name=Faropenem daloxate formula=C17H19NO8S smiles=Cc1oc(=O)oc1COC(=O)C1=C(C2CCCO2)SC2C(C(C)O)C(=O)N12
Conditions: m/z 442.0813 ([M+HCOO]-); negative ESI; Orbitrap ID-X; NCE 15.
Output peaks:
BIG PEAKS (above 30% of base peak): 44.9977 [CHO2-]; 196.0428 [C9H10NO2S-]; 352.0480 [C15H14NO7S-]. MID-SIZE PEAKS (5-30%): 180.0656; 222.0219 [C10H8NO3S-]; 222.0585 [C11H12NO2S-]; 240.0326 [C10H10NO4S-]; 240.0687 [C11H14NO3S-]; 266.0480 [C12H12NO4S-]; 282.0066 [C11H8NO6S-]; 396.0746 [C17H18NO8S-]; 398.0902 [C17H20NO8S-]. SMALL PEAKS (below 5%): 85.0289 [C4H5O2-]; 141.0247 [C6H7NOS-]; 152.0169 [C7H6NOS-]; 326.0329 [C13H12NO7S-].
